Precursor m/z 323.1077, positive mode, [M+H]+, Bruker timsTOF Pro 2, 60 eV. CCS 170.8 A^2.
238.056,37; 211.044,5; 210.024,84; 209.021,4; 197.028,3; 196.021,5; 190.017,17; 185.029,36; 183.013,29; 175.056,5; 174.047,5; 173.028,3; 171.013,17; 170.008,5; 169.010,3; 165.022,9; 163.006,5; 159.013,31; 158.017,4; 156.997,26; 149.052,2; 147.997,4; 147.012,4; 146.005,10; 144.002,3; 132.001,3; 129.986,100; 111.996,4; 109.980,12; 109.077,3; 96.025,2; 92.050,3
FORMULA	C15H16ClFN4O
FRAGMENTS	185.029 C8H7ClFN2+; 183.013 C8H5ClFN2+; 159.013 C6H5ClFN2+; 156.997 C6H3ClFN2+; 129.986 C5H2ClFN+
RDBE	9
SMILES	Fc1cc(Cl)cnc1N1CCCC(c2noc(C3CC3)n2)C1
